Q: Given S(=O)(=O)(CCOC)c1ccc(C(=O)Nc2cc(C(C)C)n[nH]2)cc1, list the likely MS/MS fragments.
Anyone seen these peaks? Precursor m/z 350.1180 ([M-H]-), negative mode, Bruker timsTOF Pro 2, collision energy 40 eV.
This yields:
m/z 227.107 intensité 100; m/z 150.068 intensité 78 C7H8N3O-; m/z 135.044 intensité 7; m/z 350.117 intensité 5 C16H20N3O4S-; m/z 139.994 intensité 5; m/z 199.043 intensité 4 C9H11O3S-; m/z 134.036 intensité 3 C6H4N3O-; m/z 318.091 intensité 3 C15H16N3O3S-; m/z 212.083 intensité 3 C12H10N3O-; m/z 244.108 intensité 2; m/z 226.099 intensité 2 C13H12N3O-
Collision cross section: 192.0
